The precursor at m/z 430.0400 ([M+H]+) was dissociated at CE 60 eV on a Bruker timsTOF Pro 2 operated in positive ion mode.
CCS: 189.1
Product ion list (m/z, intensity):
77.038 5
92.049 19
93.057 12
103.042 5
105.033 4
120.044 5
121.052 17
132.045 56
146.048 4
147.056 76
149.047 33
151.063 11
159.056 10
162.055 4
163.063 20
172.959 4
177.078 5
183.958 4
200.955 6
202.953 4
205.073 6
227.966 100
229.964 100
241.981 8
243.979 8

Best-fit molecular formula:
C19H16BrN3O4
Please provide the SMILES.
O1CCOc2cc(NC(=O)CCn3ncc(=O)c4ccccc43)c(Br)cc21
